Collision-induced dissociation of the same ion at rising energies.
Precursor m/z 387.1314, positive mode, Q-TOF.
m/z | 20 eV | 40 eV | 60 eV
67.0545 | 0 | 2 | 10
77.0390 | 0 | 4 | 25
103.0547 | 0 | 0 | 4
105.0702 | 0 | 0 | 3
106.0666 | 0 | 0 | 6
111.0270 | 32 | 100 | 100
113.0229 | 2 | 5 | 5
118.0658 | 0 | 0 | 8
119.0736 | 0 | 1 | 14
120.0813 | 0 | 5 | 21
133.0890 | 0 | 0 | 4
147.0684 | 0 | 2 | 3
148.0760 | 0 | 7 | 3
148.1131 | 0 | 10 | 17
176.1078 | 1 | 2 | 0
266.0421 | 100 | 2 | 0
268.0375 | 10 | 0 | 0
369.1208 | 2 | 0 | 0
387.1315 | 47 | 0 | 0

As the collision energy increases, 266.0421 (C11H12N3OS2+) gives way to 111.0270 (C6H7S+) as the dominant ion.
Q: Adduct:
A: [M+H]+
Q: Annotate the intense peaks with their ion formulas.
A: 266.0421 C11H12N3OS2+, 148.1131 C10H14N+, 120.0813 C8H10N+, 119.0736 C8H9N+, 111.0270 C6H7S+, 77.0390 C6H5+
Q: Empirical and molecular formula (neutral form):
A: C19H22N4OS2
Q: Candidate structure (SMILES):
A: CCc1ccc(NC(=O)C(C)Sc2nncn2CCc2cccs2)cc1
Q: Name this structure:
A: N-(4-ethylphenyl)-2-({4-[2-(thiophen-2-yl)ethyl]-4H-1,2,4-triazol-3-yl}sulfanyl)propanamide
